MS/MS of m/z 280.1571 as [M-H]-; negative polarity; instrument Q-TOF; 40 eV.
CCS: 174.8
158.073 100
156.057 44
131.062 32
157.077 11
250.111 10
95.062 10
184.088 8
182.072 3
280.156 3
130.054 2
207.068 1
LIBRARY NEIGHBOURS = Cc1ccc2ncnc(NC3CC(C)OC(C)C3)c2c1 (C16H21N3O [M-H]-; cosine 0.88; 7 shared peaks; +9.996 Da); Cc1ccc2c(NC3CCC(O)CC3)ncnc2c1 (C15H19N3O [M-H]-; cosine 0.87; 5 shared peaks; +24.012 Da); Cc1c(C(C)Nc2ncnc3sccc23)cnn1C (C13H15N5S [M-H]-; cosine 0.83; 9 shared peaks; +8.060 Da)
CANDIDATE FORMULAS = C16H19N5 (+1.2 ppm), C12H27NO4S (-6.1 ppm), C12H25ClFN3O (-9.4 ppm); 14 CHNOPSFCl formulas within 10 ppm
FORMULA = C16H19N5
GROUPS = benzene ring; pyrazole; pyrimidine
NAME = N-[1-(1,3-dimethyl-1H-pyrazol-4-yl)ethyl]-6-methylquinazolin-4-amine
SMILES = Cc1ccc2ncnc(NC(C)c3cn(C)nc3C)c2c1
